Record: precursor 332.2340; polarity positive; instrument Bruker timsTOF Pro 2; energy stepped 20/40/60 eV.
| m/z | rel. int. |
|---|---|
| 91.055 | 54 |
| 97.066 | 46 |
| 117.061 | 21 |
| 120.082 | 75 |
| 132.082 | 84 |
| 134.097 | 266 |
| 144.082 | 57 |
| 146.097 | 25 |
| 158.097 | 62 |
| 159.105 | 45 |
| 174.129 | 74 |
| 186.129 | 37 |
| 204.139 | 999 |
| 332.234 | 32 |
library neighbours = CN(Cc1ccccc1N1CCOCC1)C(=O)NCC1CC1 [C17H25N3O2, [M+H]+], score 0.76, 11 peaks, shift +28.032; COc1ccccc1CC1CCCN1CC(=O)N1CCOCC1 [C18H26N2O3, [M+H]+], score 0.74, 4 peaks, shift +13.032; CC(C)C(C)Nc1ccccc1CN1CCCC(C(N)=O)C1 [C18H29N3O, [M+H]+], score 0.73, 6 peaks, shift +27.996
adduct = [M+H]+
neutral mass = 331.2260
candidate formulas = C16H30FN3O3 (-1.2 ppm), C19H29N3O2 (+2.3 ppm), C16H33N3O2S (-7.9 ppm), C16H30F5N (-9.4 ppm); 14 CHNOPSFCl formulas within 10 ppm
formula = C19H29N3O2
groups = amide; tertiary amine; aniline nitrogen; benzene ring; piperidine
smiles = CC(Nc1ccccc1CN1CCCC(C(N)=O)C1)C1CCOC1
name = 1-[(2-{[1-(oxolan-3-yl)ethyl]amino}phenyl)methyl]piperidine-3-carboxamide
